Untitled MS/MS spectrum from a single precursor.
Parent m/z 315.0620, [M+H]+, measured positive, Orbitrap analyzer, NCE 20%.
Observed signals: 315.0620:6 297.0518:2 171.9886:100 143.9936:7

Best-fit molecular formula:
C16H14N2OS2
Structural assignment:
Cc1csc(SCC(=O)Nc2ccc3ccccc3c2)n1
